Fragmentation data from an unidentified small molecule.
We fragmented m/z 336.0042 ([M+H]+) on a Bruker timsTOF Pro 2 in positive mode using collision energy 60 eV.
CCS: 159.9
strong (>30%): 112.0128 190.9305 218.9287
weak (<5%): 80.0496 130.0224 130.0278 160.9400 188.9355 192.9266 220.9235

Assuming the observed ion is [M+H]+, M is 336.0042 - 1.0073 = 334.9969 Da.
The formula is C12H12BrF2NO3 (+0.2 ppm, RDBE 6).
Main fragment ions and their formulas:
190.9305 C6H2BrF2+, loss of C6H11NO3
112.0128 C6H2F2+, loss of C6H11BrNO3
This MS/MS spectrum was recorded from O=C(c1cc(F)cc(Br)c1F)N1CC(O)CC(O)C1, which has the formula C12H12BrF2NO3.
Can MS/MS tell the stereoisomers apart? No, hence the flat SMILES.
